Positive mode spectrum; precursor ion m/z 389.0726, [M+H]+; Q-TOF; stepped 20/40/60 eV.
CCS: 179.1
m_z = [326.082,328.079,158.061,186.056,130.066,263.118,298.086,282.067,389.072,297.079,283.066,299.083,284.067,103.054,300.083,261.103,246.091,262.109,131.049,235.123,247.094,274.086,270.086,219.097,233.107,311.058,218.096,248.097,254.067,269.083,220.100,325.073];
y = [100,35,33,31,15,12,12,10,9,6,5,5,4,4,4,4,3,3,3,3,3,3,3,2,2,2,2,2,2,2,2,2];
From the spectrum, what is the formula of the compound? C19H17ClN2O3S
Top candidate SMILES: Cc1nc(-c2ccco2)ccc1C(=O)Nc1ccc(Cl)c(CS(C)=O)c1
